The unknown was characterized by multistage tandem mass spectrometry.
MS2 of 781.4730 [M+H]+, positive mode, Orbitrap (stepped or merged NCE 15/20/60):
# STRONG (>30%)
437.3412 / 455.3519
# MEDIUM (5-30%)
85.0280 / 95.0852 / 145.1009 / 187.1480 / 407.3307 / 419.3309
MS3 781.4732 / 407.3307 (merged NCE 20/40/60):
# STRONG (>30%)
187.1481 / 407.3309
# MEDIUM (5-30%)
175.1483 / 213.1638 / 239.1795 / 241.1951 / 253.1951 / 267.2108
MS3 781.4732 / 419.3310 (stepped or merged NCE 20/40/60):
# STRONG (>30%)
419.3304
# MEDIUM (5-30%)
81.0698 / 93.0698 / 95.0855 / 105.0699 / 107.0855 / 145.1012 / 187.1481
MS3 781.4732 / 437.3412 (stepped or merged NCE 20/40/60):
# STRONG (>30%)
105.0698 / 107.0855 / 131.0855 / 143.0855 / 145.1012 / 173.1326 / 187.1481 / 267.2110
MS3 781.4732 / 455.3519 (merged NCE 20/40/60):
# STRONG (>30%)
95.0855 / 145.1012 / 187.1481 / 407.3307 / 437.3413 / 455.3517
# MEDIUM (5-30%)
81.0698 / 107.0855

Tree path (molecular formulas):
C42H69O13+, minus C13H26O12 gives C29H43O+
C42H69O13+, minus C12H26O12 gives C30H43O+
C42H69O13+, minus C12H24O11 gives C30H45O2+
C42H69O13+, minus C12H22O10 gives C30H47O3+
Formula	C42H68O13
Class	Lipids and lipid-like molecules > Prenol lipids
Np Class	Terpenoids > Triterpenoids
Name	saikosaponin B
Smiles	OC1C(OC2CCC3(C)C(CCC4(C)C3C=CC3=C5CC(C)(C)CCC5(CO)C(O)CC34C)C2(C)CO)OC(C)C(O)C1OC1OC(CO)C(O)C(O)C1O
